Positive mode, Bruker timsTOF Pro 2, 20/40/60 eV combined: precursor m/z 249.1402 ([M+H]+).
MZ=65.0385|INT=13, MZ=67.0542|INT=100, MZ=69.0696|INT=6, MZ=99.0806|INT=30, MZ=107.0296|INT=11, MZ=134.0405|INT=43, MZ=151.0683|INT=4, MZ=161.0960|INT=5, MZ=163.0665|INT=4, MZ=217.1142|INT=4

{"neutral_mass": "248.1325", "candidate_formulas": "C16H21Cl (-1.0 ppm), C14H17FN2O (+1.7 ppm), C9H20N4O2S (+9.0 ppm); 10 CHNOPSFCl formulas within 10 ppm", "formula": "C14H17FN2O", "fragments": "217.1142 C13H14FN2+; 151.0683 C8H8FN2+; 134.0405 C8H5FN+; 107.0296 C7H4F+; 99.0806 C6H11O+; 69.0696 C5H9+; 67.0542 C5H7+; 65.0385 C5H5+", "smiles": "COCC(NCc1ccc(F)c(C#N)c1)C1CC1"}
